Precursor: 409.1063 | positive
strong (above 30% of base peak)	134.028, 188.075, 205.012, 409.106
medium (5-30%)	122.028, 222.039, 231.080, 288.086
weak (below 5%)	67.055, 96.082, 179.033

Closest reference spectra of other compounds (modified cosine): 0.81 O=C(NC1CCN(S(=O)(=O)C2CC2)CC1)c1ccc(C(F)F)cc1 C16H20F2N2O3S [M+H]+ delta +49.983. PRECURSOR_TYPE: [M+H]+. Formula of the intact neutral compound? C19H21FN2O3S2. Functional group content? amide, sulfonamide, benzene ring, thiophene, aryl fluoride. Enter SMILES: O=C(NC(CN1CCCS1(=O)=O)C1CC1)c1ccc(-c2ccccc2F)s1. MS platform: Bruker timsTOF Pro 2. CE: 20 eV. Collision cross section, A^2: 196.4.
